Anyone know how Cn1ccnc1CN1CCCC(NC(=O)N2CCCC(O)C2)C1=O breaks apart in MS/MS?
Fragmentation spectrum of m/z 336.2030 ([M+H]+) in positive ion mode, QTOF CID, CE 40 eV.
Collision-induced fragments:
+++ (>30%): m/z 95.0607 235.1193
++ (5-30%): m/z 84.0807 153.0664
+ (<5%): m/z 102.0919 125.0712 128.0702
Collision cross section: 175.8
